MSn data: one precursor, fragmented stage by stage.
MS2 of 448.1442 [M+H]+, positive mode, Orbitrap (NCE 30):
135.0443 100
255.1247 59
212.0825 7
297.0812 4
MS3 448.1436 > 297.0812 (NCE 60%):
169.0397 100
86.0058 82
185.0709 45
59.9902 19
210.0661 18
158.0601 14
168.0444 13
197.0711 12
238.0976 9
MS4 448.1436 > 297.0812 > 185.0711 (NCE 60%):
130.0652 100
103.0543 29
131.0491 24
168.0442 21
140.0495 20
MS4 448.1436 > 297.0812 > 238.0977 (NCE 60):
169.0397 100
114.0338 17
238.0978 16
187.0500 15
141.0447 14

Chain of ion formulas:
C23H22N5O3S+ -(C8H9NO2)-> C15H13N4OS+ -(CHNS)-> C14H12N3O+
Molecular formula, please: C23H21N5O3S. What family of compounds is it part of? Organoheterocyclic compounds > Diazinanes > Piperazines. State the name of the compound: Amuvatinib. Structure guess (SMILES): S=C(NCc1ccc2c(c1)OCO2)N1CCN(c2ncnc3c2oc2ccccc23)CC1.
